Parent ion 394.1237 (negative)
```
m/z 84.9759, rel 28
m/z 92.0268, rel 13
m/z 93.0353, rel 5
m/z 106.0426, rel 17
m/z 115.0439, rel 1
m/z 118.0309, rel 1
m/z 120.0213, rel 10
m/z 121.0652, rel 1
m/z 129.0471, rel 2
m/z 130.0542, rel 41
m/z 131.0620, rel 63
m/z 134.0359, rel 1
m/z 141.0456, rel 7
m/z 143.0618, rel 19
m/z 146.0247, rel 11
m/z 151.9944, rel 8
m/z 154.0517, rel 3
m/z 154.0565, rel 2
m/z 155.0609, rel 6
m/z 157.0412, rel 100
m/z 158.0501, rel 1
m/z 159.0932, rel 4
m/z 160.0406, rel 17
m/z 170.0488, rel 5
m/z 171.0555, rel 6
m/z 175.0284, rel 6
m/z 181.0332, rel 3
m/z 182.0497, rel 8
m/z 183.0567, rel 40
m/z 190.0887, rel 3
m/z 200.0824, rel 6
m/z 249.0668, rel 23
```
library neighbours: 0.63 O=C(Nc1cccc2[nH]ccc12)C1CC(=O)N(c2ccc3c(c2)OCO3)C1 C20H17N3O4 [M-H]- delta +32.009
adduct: [M-H]-
formula: C21H21N3O3S
smiles: CCOc1ccc(C(=O)N2CSCC2C(=O)Nc2ccc3[nH]ccc3c2)cc1
instrument: Bruker timsTOF Pro 2
collision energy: 60 eV
ccs: 185.4
